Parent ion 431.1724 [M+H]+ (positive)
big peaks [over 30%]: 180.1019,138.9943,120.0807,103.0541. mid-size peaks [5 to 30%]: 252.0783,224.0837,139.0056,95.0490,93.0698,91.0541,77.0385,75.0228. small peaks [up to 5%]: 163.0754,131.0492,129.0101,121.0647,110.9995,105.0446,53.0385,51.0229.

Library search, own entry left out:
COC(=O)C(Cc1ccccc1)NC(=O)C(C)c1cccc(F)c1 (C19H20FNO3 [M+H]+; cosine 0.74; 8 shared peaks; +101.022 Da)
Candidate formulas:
C17H27F4N2O4P (+1.5 ppm), C23H27ClN2O4 (-1.9 ppm), C14H29ClFN6O4P (-2.1 ppm), C23H30Cl2F2O (+2.2 ppm), C14H28F2N6O3S2 (+4.4 ppm); 88 CHNOPSFCl formulas within 5 ppm
What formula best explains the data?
C23H27ClN2O4
Peak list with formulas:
224.0837 C12H15ClNO+; 180.1019 C10H14NO2+; 138.9943 C7H4ClO+; 120.0807 C8H10N+; 103.0541 C8H7+
Can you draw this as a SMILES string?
COC(=O)C(Cc1ccccc1)NC(=O)C(CC(C)C)NC(=O)c1ccc(Cl)cc1
Instrument:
Orbitrap ID-X, MSn scans merged into one pseudo-MS2
CE:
NCE 15/20/40/60 merged
